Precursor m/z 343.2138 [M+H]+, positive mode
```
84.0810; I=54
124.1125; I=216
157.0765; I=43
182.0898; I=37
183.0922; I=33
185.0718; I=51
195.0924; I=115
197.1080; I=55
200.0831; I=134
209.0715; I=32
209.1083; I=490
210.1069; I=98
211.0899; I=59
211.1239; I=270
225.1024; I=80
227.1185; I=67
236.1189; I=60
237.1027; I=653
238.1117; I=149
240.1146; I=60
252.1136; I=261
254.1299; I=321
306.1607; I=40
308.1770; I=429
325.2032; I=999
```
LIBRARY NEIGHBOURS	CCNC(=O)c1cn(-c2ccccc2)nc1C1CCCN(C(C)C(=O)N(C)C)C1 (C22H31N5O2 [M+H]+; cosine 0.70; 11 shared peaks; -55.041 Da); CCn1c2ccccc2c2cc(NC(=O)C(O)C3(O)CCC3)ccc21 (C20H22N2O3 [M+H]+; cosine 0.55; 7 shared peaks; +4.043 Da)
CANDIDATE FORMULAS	C19H26N4O2 (+2.8 ppm), C19H34OS2 (+4.1 ppm), C11H31ClN8S (-4.6 ppm), C9H30N10S2 (-9.1 ppm); 33 CHNOPSFCl formulas within 10 ppm
FORMULA	C19H26N4O2
FRAGMENTS	325.2032 C19H25N4O+; 308.1770 C19H22N3O+; 254.1299 C15H16N3O+; 237.1027 C15H13N2O+; 209.1083 C14H13N2+
NEUTRAL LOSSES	H2O (water) to 325.2032
SMILES	CC(C)(O)CN1CCCC(c2nn(-c3ccccc3)cc2C(N)=O)C1
NAME	3-[1-(2-hydroxy-2-methylpropyl)piperidin-3-yl]-1-phenyl-1H-pyrazole-4-carboxamide
INSTRUMENT	Bruker timsTOF Pro 2
COLLISION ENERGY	40 eV
CCS	181.7
